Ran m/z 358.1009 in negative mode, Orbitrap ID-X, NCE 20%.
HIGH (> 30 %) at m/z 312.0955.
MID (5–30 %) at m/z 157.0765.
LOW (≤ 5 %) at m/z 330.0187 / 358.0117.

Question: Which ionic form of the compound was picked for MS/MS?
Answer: [M+HCOO]-
Question: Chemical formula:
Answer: C17H13F2N3O
Question: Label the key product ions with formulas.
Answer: 312.0955 C17H12F2N3O-, 157.0765 C10H9N2-
Question: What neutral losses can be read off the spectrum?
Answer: CH2O2 (formic acid from the adduct) to 312.0955
Question: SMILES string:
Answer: Cc1c(C(=O)Nc2cc(F)cc(F)c2)cnn1-c1ccccc1
